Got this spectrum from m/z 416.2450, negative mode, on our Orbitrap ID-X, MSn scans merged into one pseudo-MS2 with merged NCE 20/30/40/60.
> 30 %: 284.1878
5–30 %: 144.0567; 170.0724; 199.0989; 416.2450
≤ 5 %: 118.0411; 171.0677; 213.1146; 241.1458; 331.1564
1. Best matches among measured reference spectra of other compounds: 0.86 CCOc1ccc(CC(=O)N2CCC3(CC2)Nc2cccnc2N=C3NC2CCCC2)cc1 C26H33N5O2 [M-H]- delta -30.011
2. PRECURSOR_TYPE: [M-H]-
3. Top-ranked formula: C25H31N5O
4. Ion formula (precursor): C25H30N5O-
5. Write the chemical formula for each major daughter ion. 284.1878 C16H22N5-; 241.1458 C14H17N4-; 199.0989 C11H11N4-; 171.0677 C9H7N4-; 170.0724 C10H8N3-; 144.0567 C8H6N3-; 118.0411 C6H4N3-
6. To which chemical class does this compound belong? Piperidines
7. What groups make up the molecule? amide, benzene ring, pyridine, piperidine
8. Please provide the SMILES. O=C(CCc1ccccc1)N1CCCC2(C1)Nc1cccnc1N=C2NC1CCCC1
